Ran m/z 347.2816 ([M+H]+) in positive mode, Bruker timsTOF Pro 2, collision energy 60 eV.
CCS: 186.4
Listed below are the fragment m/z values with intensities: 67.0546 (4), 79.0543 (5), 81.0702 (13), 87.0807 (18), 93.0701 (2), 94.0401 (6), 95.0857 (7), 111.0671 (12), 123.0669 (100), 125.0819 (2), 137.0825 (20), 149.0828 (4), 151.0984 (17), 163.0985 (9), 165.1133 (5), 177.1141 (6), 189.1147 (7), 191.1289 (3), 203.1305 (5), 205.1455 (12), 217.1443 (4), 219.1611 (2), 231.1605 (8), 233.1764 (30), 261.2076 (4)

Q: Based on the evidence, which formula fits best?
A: C20H34N4O
Q: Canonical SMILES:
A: C12(CCC1)CN(c1nnc(C3CCC3)n1CC(CC)OC)CCC2C
